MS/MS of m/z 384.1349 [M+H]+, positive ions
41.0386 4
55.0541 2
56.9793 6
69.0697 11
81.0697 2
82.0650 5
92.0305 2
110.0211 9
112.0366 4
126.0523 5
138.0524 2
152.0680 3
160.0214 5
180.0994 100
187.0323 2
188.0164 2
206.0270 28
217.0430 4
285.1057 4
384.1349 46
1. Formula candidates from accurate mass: C12H22FN5O6S (+0.4 ppm), C18H20F3N3OS (-0.8 ppm), C17H23Cl2N5O (-0.9 ppm), C23H17N3O3 (+1.6 ppm), C15H27ClNO6P (+3.1 ppm); 58 CHNOPSFCl formulas within 5 ppm
2. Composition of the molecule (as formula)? C18H20F3N3OS
3. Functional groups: amide, tertiary amine, benzene ring, piperidine, thiazole, trifluoromethyl
4. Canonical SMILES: O=C(NCC1CCN(CC(F)(F)F)CC1)c1csc(-c2ccccc2)n1
5. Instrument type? Orbitrap ID-X, MSn scans merged into one pseudo-MS2
6. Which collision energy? NCE 20/30/40/60 merged
